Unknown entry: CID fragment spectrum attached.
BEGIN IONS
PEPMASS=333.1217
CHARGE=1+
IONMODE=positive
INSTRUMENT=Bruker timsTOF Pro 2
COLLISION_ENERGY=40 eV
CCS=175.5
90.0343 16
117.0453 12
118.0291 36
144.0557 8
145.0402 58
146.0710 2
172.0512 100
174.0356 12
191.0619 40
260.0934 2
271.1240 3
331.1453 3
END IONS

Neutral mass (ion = [M+H]+): 333.1217 - 1.0073 = 332.1144 Da.
10 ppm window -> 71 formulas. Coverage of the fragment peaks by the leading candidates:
C13H13FN8O2 -0.4 ppm, 95%
C14H17N6O2P -1.9 ppm, 95%
C18H15F3N2O +2.3 ppm, 90%
C16H12N8O +3.1 ppm, 98%
Fragment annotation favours C16H12N8O, with a +3.1 ppm error and RDBE of 15.
Sub-formulas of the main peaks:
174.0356 C13H4N+, loss of C3H9N7O
172.0512 C9H6N3O+, loss of C7H7N5
144.0557 C8H6N3+, loss of C8H7N5O
118.0291 C7H4NO+, loss of C9H9N7
90.0343 C6H4N+, loss of C10H9N7O
Bond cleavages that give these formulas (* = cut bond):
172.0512 *C(=O)c1ccc(-n2cncn2)cc1
144.0557 *c1ccc(-n2cncn2)cc1
90.0343 *Nc1cccc(*)c1
The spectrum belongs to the C16H12N8O compound O=C(Nc1cccc(-n2cnnn2)c1)c1ccc(-n2cncn2)cc1.
